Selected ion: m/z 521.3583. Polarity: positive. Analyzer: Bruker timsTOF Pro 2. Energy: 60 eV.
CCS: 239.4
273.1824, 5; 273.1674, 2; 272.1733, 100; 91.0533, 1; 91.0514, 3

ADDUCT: [2M+Na]+
FORMULA: C14H23N3O
FRAGMENTS: 272.1733 C14H23N3NaO+
SMILES: C=CCC(C)(C)CNC(=O)c1ccn(C(C)C)n1
